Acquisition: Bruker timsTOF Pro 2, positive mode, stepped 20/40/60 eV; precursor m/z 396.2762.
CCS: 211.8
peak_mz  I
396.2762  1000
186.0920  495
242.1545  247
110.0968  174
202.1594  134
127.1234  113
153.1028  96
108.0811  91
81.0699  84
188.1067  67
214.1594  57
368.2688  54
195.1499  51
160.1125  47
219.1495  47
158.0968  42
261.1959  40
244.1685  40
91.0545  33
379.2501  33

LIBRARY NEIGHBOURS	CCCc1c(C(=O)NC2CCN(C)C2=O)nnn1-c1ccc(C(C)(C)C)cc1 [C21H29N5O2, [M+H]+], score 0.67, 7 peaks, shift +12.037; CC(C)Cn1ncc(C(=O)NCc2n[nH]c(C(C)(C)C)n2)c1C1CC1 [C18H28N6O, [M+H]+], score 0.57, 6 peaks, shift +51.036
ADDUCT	[M+H]+
FORMULA	C23H33N5O
FRAGMENTS	379.2501 C23H31N4O+, 153.1028 C8H13N2O+, 127.1234 C7H15N2+, 110.0968 C7H12N+, 108.0811 C7H10N+, 91.0545 C7H7+, 81.0699 C6H9+
NAME	2-[1-(4-tert-butylphenyl)-5-propyl-1H-1,2,3-triazole-4-carbonyl]-octahydrocyclopenta[c]pyrrol-4-amine
SMILES	CCCc1c(C(=O)N2CC3CCC(N)C3C2)nnn1-c1ccc(C(C)(C)C)cc1
